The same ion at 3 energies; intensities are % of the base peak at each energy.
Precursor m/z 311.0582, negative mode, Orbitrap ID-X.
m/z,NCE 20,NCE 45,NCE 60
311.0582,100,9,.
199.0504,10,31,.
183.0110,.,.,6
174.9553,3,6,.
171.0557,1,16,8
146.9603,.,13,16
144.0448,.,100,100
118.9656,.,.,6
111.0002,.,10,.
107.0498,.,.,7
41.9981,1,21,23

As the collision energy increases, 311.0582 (C17H12ClN2O2-) gives way to 144.0448 (C9H6NO-) as the dominant ion.
Which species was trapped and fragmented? [M-H]-
Can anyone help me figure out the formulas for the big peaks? 199.0504 C11H7N2O2-, 171.0557 C10H7N2O-, 144.0448 C9H6NO-, 111.0002 C6H4Cl-, 41.9981 CNO-
Which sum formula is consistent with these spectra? C17H13ClN2O2
SMILES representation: O=C(NCc1cncc(-c2ccco2)c1)c1cccc(Cl)c1
